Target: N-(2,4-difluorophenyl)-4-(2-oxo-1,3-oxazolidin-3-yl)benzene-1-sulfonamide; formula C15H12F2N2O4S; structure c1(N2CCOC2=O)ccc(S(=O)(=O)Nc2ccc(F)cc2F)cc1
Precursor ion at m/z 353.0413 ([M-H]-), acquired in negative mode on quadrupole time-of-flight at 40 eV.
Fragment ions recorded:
{(128.0316, 100) [C6H4F2N-],(353.0415, 91) [C15H11F2N2O4S-],(223.0670, 37),(127.0238, 22),(243.0741, 17),(225.0826, 17),(107.0168, 17),(123.0119, 10),(289.0791, 7),(132.0452, 6) [C8H6NO-],(245.0524, 5),(222.0603, 4),(170.9797, 4) [C6H2FNO2S-],(217.0573, 4),(225.0469, 4),(269.0732, 4),(333.0349, 3) [C15H10FN2O4S-],(309.0533, 3) [C14H11F2N2O2S-],(309.0148, 3) [C13H7F2N2O3S-],(287.0644, 3)}
CCS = 190.4
